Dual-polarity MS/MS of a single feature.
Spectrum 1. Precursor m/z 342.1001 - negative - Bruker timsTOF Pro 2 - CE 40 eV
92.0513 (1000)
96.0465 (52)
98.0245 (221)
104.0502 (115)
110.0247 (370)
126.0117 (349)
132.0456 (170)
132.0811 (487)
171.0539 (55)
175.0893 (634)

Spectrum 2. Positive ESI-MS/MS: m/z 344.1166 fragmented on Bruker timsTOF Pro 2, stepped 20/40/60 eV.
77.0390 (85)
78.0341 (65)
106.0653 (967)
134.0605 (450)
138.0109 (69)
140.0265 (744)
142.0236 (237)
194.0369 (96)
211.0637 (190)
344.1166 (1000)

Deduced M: 343.1074 from 342.1001 as [M-H]-, 343.1093 from 344.1166 as [M+H]+.
- Based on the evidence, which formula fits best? C18H18ClN3O2
- Formula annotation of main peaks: from the [M+H]+ precursor, 211.0637 C10H12ClN2O+, 194.0369 C10H9ClNO+, 140.0265 C7H7ClN+, 134.0605 C8H8NO+, 106.0653 C7H8N+
- Structure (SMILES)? c1(CCC(=O)NC2CCN(c3ccc(Cl)cc3)C2=O)ccncc1
